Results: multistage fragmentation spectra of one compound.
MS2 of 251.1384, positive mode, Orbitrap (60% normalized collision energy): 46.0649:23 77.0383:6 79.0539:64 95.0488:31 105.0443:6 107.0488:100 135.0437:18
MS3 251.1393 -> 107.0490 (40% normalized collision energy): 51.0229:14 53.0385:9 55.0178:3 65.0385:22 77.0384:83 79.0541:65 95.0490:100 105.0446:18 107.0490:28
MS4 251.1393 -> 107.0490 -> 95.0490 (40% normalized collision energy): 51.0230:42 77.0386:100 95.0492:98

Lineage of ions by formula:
C13H19N2O3+ -(C6H12N2O2)-> C7H7O+ -(C)-> C6H7O+
1. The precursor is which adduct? [M+H]+
2. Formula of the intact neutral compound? C13H18N2O3
3. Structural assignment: CC(NC(=O)c1ccoc1C1CC1)C(=O)N(C)C
